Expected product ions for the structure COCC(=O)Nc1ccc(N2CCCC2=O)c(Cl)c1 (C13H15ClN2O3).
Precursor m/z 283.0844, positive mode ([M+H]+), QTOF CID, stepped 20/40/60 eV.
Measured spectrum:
> 133.0764: 19 C8H9N2+
> 161.0715: 42 C9H9N2O+
> 175.0872: 22 C10H11N2O+
> 187.0867: 14 C11H11N2O+
> 223.0634: 12 C11H12ClN2O+
> 225.0786: 78 C11H14ClN2O+
> 283.0847: 100 C13H16ClN2O3+
